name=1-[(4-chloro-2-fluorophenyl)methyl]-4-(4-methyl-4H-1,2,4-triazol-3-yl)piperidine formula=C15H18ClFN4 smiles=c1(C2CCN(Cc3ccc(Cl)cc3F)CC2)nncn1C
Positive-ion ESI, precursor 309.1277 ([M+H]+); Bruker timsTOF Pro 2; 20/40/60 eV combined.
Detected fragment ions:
m/z 82.066:28 = C5H8N+;107.030:74 = C7H4F+;108.037:42 = C7H5F+;116.991:26;143.007:999 = C7H5ClF+;224.064:101 = C12H12ClFN+;307.113:24;309.129:809 = C15H19ClFN4+.
CCS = 169.1
